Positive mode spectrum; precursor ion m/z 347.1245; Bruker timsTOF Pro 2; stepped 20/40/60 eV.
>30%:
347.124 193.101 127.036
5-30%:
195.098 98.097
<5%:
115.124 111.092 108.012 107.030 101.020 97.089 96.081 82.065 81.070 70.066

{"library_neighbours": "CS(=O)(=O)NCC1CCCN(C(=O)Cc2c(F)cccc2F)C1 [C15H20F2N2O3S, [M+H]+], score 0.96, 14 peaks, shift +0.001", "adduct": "[M+H]+", "candidate_formulas": "C8H20F2N8OS2 (+0.8 ppm), C16H24FO3PS (+1.3 ppm), C14H25ClF2O3S (-2.5 ppm), C15H20F2N2O3S (+2.8 ppm); 89 CHNOPSFCl formulas within 10 ppm", "formula": "C15H20F2N2O3S", "precursor_ion": "C15H21F2N2O3S+", "fragments": "127.036 C7H5F2+; 98.097 C6H12N+", "smiles": "CS(=O)(=O)NCC1CCCN(C(=O)Cc2cc(F)ccc2F)C1"}
